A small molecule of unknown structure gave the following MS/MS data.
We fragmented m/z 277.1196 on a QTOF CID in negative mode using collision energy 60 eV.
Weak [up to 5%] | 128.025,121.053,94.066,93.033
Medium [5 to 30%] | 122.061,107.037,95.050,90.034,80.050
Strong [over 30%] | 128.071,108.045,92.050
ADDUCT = [M-H]-
FORMULA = C14H18N2O4
SMILES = Cc1cccn(CC(=O)N2CCCC(C(=O)O)C2)c1=O
